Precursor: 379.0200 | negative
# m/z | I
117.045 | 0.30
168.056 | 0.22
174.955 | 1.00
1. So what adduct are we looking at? [M-H]-
2. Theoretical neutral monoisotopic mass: 380.0273
3. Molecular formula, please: C18H13BrN4O
4. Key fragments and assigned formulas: 168.056 C10H6N3-
5. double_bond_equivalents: 14
6. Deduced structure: c1cc(Br)c(C)cc1NC(=O)c1cn(-c2ccc(C#N)cc2)cn1
7. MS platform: Orbitrap ID-X
8. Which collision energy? NCE 30%
